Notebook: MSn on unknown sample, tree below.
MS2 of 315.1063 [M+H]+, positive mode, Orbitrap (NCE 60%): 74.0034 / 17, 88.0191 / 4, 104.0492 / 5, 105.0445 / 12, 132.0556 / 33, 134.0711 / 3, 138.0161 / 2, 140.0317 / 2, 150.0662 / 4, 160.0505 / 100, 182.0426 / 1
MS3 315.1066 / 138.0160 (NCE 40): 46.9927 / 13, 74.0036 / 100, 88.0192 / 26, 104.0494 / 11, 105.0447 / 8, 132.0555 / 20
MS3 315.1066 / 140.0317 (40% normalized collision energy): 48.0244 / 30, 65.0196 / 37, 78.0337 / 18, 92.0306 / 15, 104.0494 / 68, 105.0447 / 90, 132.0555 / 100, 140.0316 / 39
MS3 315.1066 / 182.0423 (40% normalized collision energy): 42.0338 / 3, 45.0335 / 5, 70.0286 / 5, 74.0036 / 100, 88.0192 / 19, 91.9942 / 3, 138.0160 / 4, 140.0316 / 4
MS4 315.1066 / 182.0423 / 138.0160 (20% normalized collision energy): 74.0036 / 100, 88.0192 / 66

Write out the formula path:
C13H14F3N4O2+, minus C9H11N3O gives C4H3F3NO+
C13H14F3N4O2+, minus C9H9N3O gives C4H5F3NO+
C13H14F3N4O2+, minus C7H7N3 gives C6H7F3NO2+, minus C2H4O gives C4H3F3NO+
Formula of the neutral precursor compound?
C13H13F3N4O2
Structure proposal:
c1cc(N)cc2c(C(=O)N3CCOC(C(F)(F)F)C3)cnn12
